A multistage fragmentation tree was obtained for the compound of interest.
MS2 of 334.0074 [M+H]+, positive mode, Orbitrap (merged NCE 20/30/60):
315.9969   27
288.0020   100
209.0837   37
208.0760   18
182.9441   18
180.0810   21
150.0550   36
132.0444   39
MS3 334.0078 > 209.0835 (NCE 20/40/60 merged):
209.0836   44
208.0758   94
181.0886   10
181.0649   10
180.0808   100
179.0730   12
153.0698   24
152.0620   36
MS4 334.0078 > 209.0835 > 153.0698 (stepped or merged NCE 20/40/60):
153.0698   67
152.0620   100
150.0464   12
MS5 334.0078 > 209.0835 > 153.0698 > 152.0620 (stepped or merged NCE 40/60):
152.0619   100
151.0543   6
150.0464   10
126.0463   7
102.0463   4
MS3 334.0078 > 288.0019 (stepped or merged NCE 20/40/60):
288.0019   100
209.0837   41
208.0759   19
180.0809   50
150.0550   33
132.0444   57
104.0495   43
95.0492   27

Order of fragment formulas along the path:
C15H13BrNO3+ -(CH2BrO2)-> C14H11NO+
C15H13BrNO3+ -(CH2O2)-> C14H11BrNO+
Formula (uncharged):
C15H12BrNO3
Molecule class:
Benzenoids > Benzene and substituted derivatives > Benzophenones
State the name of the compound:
Bromfenac
Write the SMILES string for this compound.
Nc1c(CC(=O)O)cccc1C(=O)c1ccc(Br)cc1
